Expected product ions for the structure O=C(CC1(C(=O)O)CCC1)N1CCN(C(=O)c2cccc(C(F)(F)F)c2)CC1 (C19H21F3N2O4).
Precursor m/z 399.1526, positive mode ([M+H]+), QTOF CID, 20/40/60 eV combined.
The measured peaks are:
-----
95.0498 <4>
145.0264 <23>
173.0218 <100>
216.0640 <4>
242.0793 <6>
259.1057 <15>
285.0855 <3>
353.1479 <9>
381.1429 <69>
399.1533 <2>
-----
CCS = 194.0
